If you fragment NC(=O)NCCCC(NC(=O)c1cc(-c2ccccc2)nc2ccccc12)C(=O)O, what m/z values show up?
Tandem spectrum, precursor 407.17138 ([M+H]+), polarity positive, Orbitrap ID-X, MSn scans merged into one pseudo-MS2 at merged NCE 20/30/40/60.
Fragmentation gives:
w (<5%): 206.09643 [C15H12N+]	344.13918 [C21H18N3O2+]	390.14508 [C22H20N3O4+]	407.17157 [C22H23N4O4+]. m (5-30%): 128.04942 [C9H6N+]	176.06209	177.06990	203.07295 [C15H9N+]	205.08850 [C15H11N+]	231.09154 [C16H11N2+]	232.07568 [C16H10NO+]	249.10199 [C16H13N2O+]	250.08596	275.08134 [C17H11N2O2+]	346.15474 [C21H20N3O2+]. s (>30%): 204.08077 [C15H10N+].
